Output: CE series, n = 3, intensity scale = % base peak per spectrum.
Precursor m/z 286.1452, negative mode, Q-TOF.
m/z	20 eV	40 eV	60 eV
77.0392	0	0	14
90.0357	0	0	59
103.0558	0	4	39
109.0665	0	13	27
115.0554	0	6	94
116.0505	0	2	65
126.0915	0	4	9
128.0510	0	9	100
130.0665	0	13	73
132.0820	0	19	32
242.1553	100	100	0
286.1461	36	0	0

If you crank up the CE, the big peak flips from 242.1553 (C16H20NO-) to 128.0510 (C9H6N-).
Adduct:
[M-H]-
Fragmentation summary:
242.1553 C16H20NO-; 132.0820 C9H10N-; 130.0665 C9H8N-; 128.0510 C9H6N-; 116.0505 C8H6N-; 115.0554 C9H7-; 109.0665 C7H9O-; 103.0558 C8H7-
What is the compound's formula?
C17H21NO3
What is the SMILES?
O=C(O)c1cccc2c1CCCN2C(=O)CC1CCCC1
